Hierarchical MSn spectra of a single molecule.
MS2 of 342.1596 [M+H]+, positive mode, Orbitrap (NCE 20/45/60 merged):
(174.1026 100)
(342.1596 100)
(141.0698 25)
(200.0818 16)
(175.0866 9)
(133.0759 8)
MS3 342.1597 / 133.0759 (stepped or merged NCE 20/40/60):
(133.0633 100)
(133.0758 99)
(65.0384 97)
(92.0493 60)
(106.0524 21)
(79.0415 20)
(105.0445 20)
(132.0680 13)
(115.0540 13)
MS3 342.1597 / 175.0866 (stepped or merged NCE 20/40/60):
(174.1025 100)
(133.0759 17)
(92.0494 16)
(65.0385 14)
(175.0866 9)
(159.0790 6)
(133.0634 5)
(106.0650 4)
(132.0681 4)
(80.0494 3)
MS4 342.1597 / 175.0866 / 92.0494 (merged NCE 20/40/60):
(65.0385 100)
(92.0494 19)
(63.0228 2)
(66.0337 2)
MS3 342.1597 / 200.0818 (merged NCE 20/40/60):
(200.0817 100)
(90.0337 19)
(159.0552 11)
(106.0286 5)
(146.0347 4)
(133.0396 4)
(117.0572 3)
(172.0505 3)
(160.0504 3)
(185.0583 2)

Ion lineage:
C22H20N3O+, minus C11H10 gives C11H10N3O+
Q: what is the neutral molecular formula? C22H19N3O
Proposed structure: Cc1nc2ccc(NC(=O)Cc3cccc4ccccc34)cc2nc1C
